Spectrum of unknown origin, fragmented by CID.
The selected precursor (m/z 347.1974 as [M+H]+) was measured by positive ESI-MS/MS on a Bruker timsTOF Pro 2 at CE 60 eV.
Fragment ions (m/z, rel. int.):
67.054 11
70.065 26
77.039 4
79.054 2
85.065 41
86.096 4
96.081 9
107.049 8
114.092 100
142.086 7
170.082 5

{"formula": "C19H26N2O4", "smiles": "CC1(C)CN(C(=O)CN2CCCCC(O)C2=O)Cc2ccccc2O1", "name": "1-[2-(2,2-dimethyl-2,3,4,5-tetrahydro-1,4-benzoxazepin-4-yl)-2-oxoethyl]-3-hydroxyazepan-2-one"}
